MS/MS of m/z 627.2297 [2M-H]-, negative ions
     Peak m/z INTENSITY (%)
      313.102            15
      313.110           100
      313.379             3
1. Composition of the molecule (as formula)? C16H15FN4O2
2. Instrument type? Bruker timsTOF Pro 2
3. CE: 20 eV
4. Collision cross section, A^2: 252.9
